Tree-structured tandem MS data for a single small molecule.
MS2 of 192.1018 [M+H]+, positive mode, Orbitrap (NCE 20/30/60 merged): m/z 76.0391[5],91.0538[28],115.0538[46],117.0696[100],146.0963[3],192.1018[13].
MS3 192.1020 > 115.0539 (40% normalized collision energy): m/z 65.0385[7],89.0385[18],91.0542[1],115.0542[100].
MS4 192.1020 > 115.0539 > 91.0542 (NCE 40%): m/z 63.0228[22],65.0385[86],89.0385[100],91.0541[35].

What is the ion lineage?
C11H14NO2+ -(C2H7NO2)-> C9H7+ -(C2)-> C7H7+
Proposed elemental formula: C11H13NO2
Inferred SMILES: c1ccc2c(c1)CC(NCC(=O)O)C2
